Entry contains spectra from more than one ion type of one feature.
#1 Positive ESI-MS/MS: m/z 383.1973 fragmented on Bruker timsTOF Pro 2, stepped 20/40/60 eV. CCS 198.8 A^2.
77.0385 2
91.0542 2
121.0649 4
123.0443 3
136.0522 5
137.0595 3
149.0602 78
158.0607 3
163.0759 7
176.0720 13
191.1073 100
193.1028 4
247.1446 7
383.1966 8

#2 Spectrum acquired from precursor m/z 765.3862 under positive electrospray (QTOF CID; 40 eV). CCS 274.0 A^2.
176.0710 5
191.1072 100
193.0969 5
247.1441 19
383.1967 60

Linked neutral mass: 382.1900 from 383.1973 as [M+H]+; 382.1895 from 765.3862 as [2M+H]+
{"formula": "C22H26N2O4", "fragments": "from the [2M+H]+ precursor, 383.1967 C22H27N2O4+, 247.1441 C14H19N2O2+, 193.0969 C10H13N2O2+, 191.1072 C12H15O2+, 176.0710 C10H10NO2+", "name": "N-[1-(2,3-dihydro-1,4-benzodioxin-6-yl)-2-methylpropyl]-7-hydroxy-1,2,3,4-tetrahydroisoquinoline-2-carboxamide", "smiles": "c12cc(O)ccc1CCN(C(=O)NC(c1ccc3c(c1)OCCO3)C(C)C)C2"}
